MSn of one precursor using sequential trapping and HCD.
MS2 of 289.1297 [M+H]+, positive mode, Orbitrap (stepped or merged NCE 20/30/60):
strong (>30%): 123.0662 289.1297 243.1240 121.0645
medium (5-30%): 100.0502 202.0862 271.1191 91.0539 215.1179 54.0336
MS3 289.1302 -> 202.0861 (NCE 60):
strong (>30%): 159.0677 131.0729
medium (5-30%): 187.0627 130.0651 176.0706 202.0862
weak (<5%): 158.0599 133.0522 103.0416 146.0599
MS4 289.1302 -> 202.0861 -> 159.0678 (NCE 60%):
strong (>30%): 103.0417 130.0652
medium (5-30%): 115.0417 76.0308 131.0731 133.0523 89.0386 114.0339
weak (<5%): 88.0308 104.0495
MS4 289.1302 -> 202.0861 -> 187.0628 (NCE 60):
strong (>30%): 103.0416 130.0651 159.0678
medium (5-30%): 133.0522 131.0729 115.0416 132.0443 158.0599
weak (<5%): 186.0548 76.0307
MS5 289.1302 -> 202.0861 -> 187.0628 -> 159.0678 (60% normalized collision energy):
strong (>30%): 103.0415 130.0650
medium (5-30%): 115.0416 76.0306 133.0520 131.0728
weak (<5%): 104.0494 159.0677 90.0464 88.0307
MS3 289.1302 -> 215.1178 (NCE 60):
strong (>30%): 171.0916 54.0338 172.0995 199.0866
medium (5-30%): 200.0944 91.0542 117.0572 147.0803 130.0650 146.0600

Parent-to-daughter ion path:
C14H17N4O3+ -(C2H5N3O)-> C12H12NO2+ -(C2H3O)-> C10H9NO+
C14H17N4O3+ -(C2H5N3O)-> C12H12NO2+ -(CH3)-> C11H9NO2+ -(CO)-> C10H9NO+
- What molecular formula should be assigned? C14H16N4O3
- Proposed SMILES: COc1cccc(C(O)C(=O)N2CCn3cnnc3C2)c1
